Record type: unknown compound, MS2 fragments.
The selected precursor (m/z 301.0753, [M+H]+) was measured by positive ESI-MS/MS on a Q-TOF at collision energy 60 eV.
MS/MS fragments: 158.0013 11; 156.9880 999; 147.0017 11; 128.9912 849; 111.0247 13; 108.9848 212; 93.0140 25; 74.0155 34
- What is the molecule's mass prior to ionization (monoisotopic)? 300.0677
- Precursor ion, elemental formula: C13H15ClFN2O3+
- Identify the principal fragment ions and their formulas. 128.9912 C6H3ClF+, 74.0155 C6H2+
- Calculated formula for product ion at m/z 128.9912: C6H3ClF+
- Lost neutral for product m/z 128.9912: C7H12N2O3
- Formula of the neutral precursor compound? C13H14ClFN2O3
- From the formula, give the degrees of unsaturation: 7
- Functional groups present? amide, alcohol, benzene ring, piperidine, aryl fluoride, aryl chloride
- Any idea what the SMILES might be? NC(=O)C1(O)CCCN(C(=O)c2ccc(Cl)cc2F)C1
